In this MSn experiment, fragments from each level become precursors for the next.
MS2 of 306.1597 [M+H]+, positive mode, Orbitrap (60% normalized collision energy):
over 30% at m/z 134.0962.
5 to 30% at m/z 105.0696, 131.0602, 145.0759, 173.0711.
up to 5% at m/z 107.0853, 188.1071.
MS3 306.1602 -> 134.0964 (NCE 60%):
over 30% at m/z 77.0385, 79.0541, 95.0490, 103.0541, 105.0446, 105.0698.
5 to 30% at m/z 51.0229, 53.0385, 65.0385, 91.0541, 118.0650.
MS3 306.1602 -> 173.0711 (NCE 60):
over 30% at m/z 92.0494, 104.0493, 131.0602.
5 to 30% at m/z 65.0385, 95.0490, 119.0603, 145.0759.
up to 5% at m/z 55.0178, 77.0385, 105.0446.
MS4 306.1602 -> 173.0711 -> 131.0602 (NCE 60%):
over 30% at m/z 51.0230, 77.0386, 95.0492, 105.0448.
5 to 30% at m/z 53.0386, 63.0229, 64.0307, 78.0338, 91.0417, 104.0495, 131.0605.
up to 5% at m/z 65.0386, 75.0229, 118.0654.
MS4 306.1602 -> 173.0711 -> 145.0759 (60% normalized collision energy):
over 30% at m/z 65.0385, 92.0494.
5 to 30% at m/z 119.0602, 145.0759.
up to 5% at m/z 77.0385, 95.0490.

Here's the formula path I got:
C19H20N3O+ -(C10H8N2O)-> C9H12N+
C19H20N3O+ -(C9H11N)-> C10H9N2O+ -(C2H2O)-> C8H7N2+
C19H20N3O+ -(C9H11N)-> C10H9N2O+ -(CO)-> C9H9N2+
1. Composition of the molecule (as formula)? C19H19N3O
2. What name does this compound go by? 4-(1H-benzimidazol-2-yl)-1-(2,3-dimethylphenyl)pyrrolidin-2-one
3. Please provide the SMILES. Cc1cccc(N2CC(c3nc4ccccc4[nH]3)CC2=O)c1C
